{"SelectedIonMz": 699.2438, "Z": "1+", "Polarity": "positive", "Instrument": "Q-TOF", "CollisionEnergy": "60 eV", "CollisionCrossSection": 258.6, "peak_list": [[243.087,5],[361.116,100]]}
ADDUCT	[2M+Na]+
FORMULA	C19H18N2O4
